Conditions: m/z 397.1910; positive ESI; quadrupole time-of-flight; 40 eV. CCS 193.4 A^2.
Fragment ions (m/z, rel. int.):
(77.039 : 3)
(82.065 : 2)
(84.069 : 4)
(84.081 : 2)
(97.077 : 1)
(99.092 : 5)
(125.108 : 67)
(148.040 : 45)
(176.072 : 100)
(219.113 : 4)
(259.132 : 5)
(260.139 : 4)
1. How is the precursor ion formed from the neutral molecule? [M+H]+
2. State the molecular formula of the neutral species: C18H28N4O4S
3. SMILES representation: CCN(CC)S(=O)(=O)N1CCN(CCCn2c(=O)oc3ccccc32)CC1
